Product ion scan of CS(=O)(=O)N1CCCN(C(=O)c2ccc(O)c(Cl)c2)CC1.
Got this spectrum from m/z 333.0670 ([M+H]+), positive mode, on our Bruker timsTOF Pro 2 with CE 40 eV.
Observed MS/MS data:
> 30 %	154.990 / 179.085
5–30 %	99.000 / 101.108 / 126.995
CCS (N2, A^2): 167.2
